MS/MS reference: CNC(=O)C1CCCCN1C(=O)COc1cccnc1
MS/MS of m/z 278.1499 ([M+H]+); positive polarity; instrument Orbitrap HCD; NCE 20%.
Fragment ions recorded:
219.113 100
247.108 43
183.113 6
278.150 5
96.044 5
84.081 2
